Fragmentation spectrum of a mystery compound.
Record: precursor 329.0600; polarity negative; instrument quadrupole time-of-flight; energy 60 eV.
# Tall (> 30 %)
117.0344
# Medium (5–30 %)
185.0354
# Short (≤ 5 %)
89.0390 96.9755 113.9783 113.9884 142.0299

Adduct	[M-H]-
Neutral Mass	330.0674
Formula	C16H14N2O4S
Rdbe	11
Class	Organoheterocyclic compounds / Benzofurans
Smiles	CCOC(=O)Cc1csc(NC(=O)c2cc3ccccc3o2)n1
